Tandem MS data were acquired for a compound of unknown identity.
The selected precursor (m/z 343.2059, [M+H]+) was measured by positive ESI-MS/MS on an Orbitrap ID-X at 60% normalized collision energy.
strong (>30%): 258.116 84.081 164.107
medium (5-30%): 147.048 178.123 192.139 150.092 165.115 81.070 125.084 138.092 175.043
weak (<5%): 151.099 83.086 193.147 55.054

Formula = C17H30N2O3S
Smiles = N1(CC2CCCN2C(=O)CC2CCCS(=O)(=O)C2)CCCCC1
